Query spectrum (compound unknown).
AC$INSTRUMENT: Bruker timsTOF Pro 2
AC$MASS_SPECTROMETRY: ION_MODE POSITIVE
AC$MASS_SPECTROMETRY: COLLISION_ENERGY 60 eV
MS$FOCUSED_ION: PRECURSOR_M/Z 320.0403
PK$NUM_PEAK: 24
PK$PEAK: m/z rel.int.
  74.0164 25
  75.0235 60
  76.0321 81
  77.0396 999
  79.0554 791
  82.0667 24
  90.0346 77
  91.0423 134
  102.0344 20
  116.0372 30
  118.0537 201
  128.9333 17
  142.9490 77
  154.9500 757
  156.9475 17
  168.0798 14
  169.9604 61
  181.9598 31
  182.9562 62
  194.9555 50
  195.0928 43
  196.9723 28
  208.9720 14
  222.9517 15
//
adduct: [M+H]+
neutral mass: 319.0320
precursor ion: C14H15BrN3O+
fragments: 154.9500 C6H4Br+; 118.0537 C7H6N2+; 79.0554 C6H7+; 77.0396 C6H5+; 76.0321 C6H4+
diagnostic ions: 77.0396 = phenyl
formula: C14H14BrN3O
rdbe: 9
groups: primary amine; benzene ring; aryl bromide
smiles: NC1CC(c2nc(-c3ccccc3Br)no2)C2CC12
